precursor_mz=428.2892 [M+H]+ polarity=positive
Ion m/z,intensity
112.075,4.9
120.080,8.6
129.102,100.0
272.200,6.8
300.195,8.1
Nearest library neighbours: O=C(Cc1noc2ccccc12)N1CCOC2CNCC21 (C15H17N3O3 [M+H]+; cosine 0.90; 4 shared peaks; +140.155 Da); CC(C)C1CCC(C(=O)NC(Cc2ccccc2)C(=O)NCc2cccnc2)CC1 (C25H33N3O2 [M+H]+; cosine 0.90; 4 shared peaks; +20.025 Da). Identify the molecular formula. C25H37N3O3. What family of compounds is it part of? Organic acids and derivatives / Carboxylic acids and derivatives. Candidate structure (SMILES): CC(C)C1CCC(C(=O)NC(Cc2ccccc2)C(=O)N2CCC(C(N)=O)CC2)CC1. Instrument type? Orbitrap ID-X. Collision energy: 20% (normalized).
